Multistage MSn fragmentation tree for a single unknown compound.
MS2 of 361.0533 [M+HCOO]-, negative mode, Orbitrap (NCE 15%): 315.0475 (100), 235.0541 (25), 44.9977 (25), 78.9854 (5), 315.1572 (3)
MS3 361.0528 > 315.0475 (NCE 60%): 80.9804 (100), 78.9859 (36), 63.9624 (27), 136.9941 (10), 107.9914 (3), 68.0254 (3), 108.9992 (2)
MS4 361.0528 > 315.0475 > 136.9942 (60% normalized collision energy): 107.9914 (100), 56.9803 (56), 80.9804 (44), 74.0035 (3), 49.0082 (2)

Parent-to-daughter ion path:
C13H17N2O6S2- -(CH2O2)-> C12H15N2O4S2- -(C6H12NO3S)-> C6H3NOS-
What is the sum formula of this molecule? C12H16N2O4S2. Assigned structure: CS(=O)(=O)c1cc(C(=O)NCC(=O)N2CCCC2)cs1. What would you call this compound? 5-methanesulfonyl-N-[2-oxo-2-(pyrrolidin-1-yl)ethyl]thiophene-3-carboxamide.
